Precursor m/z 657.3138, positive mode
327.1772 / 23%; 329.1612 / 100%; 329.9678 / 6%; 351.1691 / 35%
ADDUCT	[2M+H]+
FORMULA	C17H20N4O3
FRAGMENTS	329.1612 C17H21N4O3+
INSTRUMENT	Bruker timsTOF Pro 2
COLLISION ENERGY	40 eV
CCS	255.2
